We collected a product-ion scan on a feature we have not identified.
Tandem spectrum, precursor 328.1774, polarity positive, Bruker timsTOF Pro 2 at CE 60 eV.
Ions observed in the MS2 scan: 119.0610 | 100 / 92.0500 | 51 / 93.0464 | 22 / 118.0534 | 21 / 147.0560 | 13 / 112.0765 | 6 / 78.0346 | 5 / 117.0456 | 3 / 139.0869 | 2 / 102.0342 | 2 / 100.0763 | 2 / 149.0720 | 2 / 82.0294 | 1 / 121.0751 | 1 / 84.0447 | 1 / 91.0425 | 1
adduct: [M+H]+
neutral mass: 327.1695
formula: C17H21N5O2
smiles: c1nc(C2CC2)ncc1C(=O)N1CCCC(c2nnc(C)o2)C1C
